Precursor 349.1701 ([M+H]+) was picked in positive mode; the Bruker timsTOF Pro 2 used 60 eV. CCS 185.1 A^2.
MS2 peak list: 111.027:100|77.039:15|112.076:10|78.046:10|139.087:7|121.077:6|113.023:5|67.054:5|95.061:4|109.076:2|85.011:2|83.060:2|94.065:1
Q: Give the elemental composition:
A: C17H24N4O2S
Q: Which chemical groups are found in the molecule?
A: amide; tertiary amine; morpholine; thiophene; pyrazole
Q: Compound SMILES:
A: Cc1cnn(CC2CN(CC(=O)NCc3ccc(C)s3)CCO2)c1
